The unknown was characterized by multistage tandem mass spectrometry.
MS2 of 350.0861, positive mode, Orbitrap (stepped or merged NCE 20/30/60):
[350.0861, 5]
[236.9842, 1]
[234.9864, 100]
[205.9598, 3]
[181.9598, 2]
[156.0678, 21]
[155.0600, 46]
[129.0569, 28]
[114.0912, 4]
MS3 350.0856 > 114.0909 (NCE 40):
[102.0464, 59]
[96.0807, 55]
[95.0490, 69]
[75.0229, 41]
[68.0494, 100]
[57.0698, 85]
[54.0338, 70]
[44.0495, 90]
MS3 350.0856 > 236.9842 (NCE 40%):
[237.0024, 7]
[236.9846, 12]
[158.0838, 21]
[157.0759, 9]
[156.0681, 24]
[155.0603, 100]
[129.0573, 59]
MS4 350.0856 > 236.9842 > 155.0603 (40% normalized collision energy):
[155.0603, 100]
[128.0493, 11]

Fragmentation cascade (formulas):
C16H21BrN3O+ -(C10H9BrN2)-> C6H12NO+
- Fragmented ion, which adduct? [M+H]+
- Molecular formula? C16H20BrN3O
- Which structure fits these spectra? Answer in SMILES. C1C(CC)C(O)CN1Cc1cnn(-c2ccc(Br)cc2)c1
